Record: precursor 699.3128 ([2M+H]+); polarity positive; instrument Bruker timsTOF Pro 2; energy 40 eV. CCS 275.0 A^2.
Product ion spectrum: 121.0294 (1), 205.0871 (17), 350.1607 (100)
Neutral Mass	349.1525
Formula	C18H23NO6
Smiles	O=C(c1ccc(OC2CCOCC2)cc1)N1CCC(O)(C(=O)O)CC1
Name	4-hydroxy-1-[4-(oxan-4-yloxy)benzoyl]piperidine-4-carboxylic acid
